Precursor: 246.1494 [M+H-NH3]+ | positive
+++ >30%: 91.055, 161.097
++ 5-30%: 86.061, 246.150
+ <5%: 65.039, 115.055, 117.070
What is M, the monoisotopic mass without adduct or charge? 262.1681
Determine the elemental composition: C15H22N2O2
Label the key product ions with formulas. 161.097 C11H13O+, 91.055 C7H7+, 86.061 C4H8NO+
Which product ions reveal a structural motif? 91.055 = benzyl/tropylium
Structure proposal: NCCCC(=O)NC(c1ccccc1)C1CCCO1
Any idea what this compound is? 4-amino-N-[(oxolan-2-yl)(phenyl)methyl]butanamide
Instrument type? Bruker timsTOF Pro 2
Energy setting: 20/40/60 eV combined
CCS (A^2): 156.2
